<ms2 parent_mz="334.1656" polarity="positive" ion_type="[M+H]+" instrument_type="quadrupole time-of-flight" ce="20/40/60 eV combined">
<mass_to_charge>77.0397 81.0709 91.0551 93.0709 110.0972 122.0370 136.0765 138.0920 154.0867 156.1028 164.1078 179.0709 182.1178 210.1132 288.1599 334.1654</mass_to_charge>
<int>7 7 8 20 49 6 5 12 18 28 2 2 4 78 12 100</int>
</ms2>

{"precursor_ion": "C18H24NO5+", "fragments": "210.1132 C11H16NO3+, 156.1028 C8H14NO2+, 154.0867 C8H12NO2+, 110.0972 C7H12N+, 93.0709 C7H9+", "formula": "C18H23NO5", "rdbe": "8", "groups": "carboxylic acid; amide; methoxy; benzene ring; pyrrolidine", "smiles": "COc1ccccc1OCCC(=O)N1CC2CCCC2(C(=O)O)C1", "name": "(3aS,6aR)-2-[3-(2-methoxyphenoxy)propanoyl]-octahydrocyclopenta[c]pyrrole-3a-carboxylic acid"}
